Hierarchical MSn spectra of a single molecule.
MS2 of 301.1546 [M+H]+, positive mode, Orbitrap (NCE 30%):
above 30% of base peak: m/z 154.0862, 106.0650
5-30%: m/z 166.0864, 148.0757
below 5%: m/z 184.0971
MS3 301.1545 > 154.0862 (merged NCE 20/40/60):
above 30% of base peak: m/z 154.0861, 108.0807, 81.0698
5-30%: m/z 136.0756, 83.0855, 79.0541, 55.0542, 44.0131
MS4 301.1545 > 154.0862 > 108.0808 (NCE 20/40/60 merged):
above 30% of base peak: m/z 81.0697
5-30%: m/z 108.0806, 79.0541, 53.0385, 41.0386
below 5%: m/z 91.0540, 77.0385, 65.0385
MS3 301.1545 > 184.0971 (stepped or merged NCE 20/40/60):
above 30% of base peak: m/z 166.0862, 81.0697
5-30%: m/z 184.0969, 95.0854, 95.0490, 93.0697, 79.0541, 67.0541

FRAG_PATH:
C17H21N2O3+ -(C9H9NO)-> C8H12NO2+ -(CH2O2)-> C7H10N+
Neutral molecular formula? C17H20N2O3. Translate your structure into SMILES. CC(=O)N(CN1C(=O)C2CCCCC2C1=O)c1ccccc1.
